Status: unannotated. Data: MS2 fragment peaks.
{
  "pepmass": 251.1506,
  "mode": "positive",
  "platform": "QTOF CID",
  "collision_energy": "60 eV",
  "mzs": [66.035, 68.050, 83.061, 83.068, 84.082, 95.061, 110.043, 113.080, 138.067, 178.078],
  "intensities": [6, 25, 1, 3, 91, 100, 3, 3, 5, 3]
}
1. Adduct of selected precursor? [M+H]+
2. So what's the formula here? C12H18N4O2
3. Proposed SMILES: Cc1n[nH]cc1CNC(=O)C1(C)CCCNC1=O
